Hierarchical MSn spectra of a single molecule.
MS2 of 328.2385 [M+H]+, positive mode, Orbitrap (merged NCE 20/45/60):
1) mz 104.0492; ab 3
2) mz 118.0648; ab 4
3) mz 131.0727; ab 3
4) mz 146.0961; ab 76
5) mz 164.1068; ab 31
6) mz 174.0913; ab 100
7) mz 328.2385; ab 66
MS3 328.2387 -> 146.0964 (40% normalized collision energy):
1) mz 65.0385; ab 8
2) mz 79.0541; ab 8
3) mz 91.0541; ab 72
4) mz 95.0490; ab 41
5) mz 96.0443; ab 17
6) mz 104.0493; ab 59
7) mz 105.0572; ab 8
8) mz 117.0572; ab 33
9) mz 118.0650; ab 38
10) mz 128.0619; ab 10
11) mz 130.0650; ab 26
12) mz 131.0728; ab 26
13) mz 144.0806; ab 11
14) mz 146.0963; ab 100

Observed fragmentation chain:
C20H30N3O+ -(C10H18N2O)-> C10H12N+
Formula: C20H29N3O. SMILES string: O=C(c1cccc(N2CCCC2)c1)N1CCCC(C2CCNC2)C1.
